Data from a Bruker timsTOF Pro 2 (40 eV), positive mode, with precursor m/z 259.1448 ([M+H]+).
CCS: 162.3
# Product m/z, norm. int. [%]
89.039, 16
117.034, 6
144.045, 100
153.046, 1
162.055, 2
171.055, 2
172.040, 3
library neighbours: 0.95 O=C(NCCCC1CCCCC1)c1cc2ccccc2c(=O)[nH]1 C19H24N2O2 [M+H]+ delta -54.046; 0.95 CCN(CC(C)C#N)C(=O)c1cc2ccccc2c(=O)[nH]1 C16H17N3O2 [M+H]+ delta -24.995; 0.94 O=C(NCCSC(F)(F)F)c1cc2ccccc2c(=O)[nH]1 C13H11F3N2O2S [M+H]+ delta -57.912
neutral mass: 258.1368
candidate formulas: C10H21F3N2S (-0.9 ppm), C7H20ClFN6O (+1.6 ppm), C15H18N2O2 (+2.7 ppm), C10H18F4N2O (+7.7 ppm), C8H15FN8O (+8.7 ppm); 13 CHNOPSFCl formulas within 10 ppm
formula: C15H18N2O2
rdbe: 8
smiles: CC(C)(C)CNC(=O)c1cc2ccccc2c(=O)[nH]1
name: N-(2,2-dimethylpropyl)-1-oxo-1,2-dihydroisoquinoline-3-carboxamide
